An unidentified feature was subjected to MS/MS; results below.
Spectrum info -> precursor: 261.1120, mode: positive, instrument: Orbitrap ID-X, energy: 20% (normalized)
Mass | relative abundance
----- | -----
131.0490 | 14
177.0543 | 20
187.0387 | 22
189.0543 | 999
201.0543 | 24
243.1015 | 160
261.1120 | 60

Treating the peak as [M+H]+ leaves a neutral of 261.1120 - 1.0073 = 260.1047 Da.
We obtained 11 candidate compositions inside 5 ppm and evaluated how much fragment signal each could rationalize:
C13H18F2OS +0.3 ppm, 99%
C15H16O4 -0.5 ppm, 100%
C6H18FN4O4P -0.9 ppm, 100%
C7H18ClFN4O3 -1.6 ppm, 97%
Parsimony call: C15H16O4 (-0.5 ppm, RDBE 8) beats C6H18FN4O4P, which covers the fragments equally but needs more heteroatom kinds.
Diagnostic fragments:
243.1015 C15H15O3+, loss of water (H2O)
189.0543 C11H9O3+, loss of C4H8O
Candidate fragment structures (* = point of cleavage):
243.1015 *C(Cc1c(OC)ccc2ccc(=O)oc12)C(*)(C)C
189.0543 *Cc1c(OC)ccc2ccc(=O)oc12
The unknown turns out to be Meranzin; its formula is C15H16O4 and its SMILES is COc1ccc2ccc(=O)oc2c1CC1OC1(C)C.
To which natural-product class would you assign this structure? Shikimates and Phenylpropanoids / Coumarins / Simple coumarins
